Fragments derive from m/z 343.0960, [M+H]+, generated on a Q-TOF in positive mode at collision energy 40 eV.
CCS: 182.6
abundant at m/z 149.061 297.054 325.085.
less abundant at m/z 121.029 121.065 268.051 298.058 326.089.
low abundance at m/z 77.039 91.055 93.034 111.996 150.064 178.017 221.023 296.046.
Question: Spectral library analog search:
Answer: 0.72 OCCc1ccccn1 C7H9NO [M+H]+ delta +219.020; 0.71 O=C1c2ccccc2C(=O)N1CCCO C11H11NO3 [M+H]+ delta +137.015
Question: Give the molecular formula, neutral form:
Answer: C17H15ClN4O2
Question: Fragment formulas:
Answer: 325.085 C17H14ClN4O+, 297.054 C15H10ClN4O+, 149.061 C9H9O2+
Question: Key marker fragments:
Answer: 77.039 = phenyl
Question: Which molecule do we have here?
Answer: N-[1-(3-chloropyridin-2-yl)-1H-pyrazol-3-yl]-3-ethoxybenzamide
Question: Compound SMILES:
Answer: CCOc1cccc(C(=O)Nc2ccn(-c3ncccc3Cl)n2)c1
